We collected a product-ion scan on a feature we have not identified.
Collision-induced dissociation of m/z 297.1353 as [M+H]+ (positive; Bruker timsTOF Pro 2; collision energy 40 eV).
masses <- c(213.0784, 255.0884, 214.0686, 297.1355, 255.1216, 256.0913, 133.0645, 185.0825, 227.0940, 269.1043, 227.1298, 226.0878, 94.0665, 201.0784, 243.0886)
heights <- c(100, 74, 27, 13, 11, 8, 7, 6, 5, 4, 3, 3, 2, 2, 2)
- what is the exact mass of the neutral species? 296.1273
- Parent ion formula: C16H17N4O2+
- What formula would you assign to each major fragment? 269.1043 C14H13N4O2+, 255.0884 C13H11N4O2+, 227.1298 C13H15N4+, 227.0940 C12H11N4O+, 213.0784 C11H9N4O+, 185.0825 C10H9N4+
- What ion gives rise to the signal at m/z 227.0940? C12H11N4O+
- In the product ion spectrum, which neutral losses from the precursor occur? C2H4 (ethylene) to 269.1043
- Molecular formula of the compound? C16H16N4O2
- What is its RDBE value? 11
- Which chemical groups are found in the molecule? amide, nitrile, benzene ring
- Proposed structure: c1cc(-c2noc(C3(C#N)CCCC3)n2)ccc1NC(C)=O
